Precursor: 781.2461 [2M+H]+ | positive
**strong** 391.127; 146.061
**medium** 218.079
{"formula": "C20H17F3N2O3", "smiles": "O=C1CC(C(=O)N2CCCc3cc(OC(F)(F)F)ccc32)c2ccccc2N1", "instrument": "Bruker timsTOF Pro 2", "collision_energy": "40 eV", "ccs": "263.2"}
